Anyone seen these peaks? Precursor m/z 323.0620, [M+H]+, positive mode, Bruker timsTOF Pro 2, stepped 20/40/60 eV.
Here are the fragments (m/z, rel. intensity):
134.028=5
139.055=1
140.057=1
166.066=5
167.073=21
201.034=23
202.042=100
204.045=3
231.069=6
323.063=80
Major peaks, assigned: 231.069 C13H12ClN2+; 202.042 C12H9ClN+; 167.073 C12H9N+; 166.066 C12H8N+; 134.028 C4H8NO2S+
Formula: C15H15ClN2O2S
Structure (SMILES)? O=S1(=O)CCCN1Cc1cccc(-c2cc(Cl)ccn2)c1
What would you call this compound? 2-{[3-(4-chloropyridin-2-yl)phenyl]methyl}-1lambda6,2-thiazolidine-1,1-dione
